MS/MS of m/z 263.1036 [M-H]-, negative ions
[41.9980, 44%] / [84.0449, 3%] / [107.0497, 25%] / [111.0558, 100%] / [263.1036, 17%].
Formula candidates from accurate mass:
C13H16N2O4 (-0.5 ppm), C13H22ClFS (-2.3 ppm), C8H17ClN6O2 (+2.7 ppm), C14H17FN2S (+4.7 ppm), C10H17FN2O5 (-4.8 ppm); 8 CHNOPSFCl formulas within 5 ppm
Best-fit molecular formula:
C13H16N2O4
Which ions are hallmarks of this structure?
41.9980 = cyanate
Structure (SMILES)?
O=C(O)C1CCCN(C(=O)OCc2ccccc2)N1
Which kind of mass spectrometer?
Orbitrap ID-X
CE:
merged NCE 20/30/60
